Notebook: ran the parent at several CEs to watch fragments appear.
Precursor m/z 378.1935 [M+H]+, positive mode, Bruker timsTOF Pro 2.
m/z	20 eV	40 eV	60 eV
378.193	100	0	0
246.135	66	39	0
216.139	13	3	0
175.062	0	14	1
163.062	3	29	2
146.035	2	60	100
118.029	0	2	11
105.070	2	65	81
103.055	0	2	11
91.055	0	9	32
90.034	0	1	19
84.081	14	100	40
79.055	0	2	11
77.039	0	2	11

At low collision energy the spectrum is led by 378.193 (C21H24N5O2+); at high energy, 146.035 (C7H4N3O+) takes over.
{"fragments": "246.135 C12H16N5O+; 216.139 C14H18NO+; 175.062 C8H7N4O+; 163.062 C7H7N4O+; 146.035 C7H4N3O+; 105.070 C8H9+; 103.055 C8H7+; 91.055 C7H7+", "formula": "C21H23N5O2", "smiles": "O=C(NC1CCN(C(=O)CCc2ccccc2)CC1)c1cccc2nn[nH]c12"}
